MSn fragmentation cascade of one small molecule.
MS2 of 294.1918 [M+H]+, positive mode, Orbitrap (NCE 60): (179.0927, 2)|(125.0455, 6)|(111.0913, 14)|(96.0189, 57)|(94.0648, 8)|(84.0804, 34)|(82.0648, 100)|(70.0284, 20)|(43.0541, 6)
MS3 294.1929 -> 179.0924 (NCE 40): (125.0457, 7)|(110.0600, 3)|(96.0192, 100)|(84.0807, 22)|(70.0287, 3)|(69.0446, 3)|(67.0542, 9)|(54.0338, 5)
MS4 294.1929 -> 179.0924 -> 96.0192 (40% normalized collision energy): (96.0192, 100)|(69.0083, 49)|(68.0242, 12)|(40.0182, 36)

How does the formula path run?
C14H24N5O2+ -(C6H13NO)-> C8H11N4O+ -(C5H9N)-> C3H2N3O+
{"formula": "C14H23N5O2", "smiles": "CC(C)C(C)NC(=O)C1CCN(C(=O)c2cn[nH]n2)CC1"}
